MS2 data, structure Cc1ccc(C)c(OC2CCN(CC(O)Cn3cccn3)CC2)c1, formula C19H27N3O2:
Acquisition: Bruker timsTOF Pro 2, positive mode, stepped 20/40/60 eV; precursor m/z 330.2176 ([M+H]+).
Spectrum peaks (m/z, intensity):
mz[125.071]=100 C6H9N2O+; mz[330.218]=80 C19H28N3O2+; mz[81.045]=10 C4H5N2+; mz[262.180]=8 C16H24NO2+; mz[69.045]=6 C3H5N2+; mz[98.097]=6 C6H12N+; mz[107.061]=6 C6H7N2+; mz[208.145]=4 C11H18N3O+; mz[140.107]=4 C8H14NO+; mz[122.097]=3 C8H12N+
CCS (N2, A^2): 183.5
